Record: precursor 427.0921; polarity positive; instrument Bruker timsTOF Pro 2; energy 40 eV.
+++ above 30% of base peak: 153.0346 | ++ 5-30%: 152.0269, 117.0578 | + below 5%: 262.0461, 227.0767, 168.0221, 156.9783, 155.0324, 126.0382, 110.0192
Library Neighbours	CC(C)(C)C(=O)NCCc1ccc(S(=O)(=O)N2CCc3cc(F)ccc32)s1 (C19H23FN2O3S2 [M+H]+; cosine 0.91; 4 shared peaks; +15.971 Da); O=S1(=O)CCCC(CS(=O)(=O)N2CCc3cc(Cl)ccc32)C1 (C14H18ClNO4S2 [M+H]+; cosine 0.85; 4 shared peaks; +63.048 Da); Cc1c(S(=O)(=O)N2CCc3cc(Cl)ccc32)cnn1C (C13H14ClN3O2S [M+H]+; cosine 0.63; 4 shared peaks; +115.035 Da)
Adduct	[M+H]+
Formula	C19H23ClN2O3S2
Fragments	152.0269 C8H7ClN+; 117.0578 C8H7N+
Groups	amide, aniline nitrogen, sulfonamide, benzene ring, thiophene, aryl chloride
Smiles	CC(C)(C)C(=O)NCCc1ccc(S(=O)(=O)N2CCc3c(Cl)cccc32)s1
